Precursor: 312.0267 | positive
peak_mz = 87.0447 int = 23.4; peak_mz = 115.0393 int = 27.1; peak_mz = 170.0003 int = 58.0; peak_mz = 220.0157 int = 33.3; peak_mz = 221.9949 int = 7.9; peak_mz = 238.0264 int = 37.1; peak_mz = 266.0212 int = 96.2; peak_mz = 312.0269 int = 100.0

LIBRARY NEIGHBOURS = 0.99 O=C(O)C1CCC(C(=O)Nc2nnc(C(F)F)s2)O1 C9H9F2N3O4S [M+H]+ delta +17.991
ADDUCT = [M+H]+
NEUTRAL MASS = 311.0188
CANDIDATE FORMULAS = C9H8F3N3O4S (+2.1 ppm), C9H7Cl2N9 (-2.3 ppm), C15H3F6N (+7.9 ppm); 77 CHNOPSFCl formulas within 10 ppm
FORMULA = C9H8F3N3O4S
FRAGMENTS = 266.0212 C8H7F3N3O2S+; 115.0393 C5H7O3+; 87.0447 C4H7O2+
GROUPS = carboxylic acid, amide, trifluoromethyl
SMILES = O=C(O)C1CCC(C(=O)Nc2nnc(C(F)(F)F)s2)O1
INSTRUMENT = Bruker timsTOF Pro 2
COLLISION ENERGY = 20 eV
CCS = 157.1
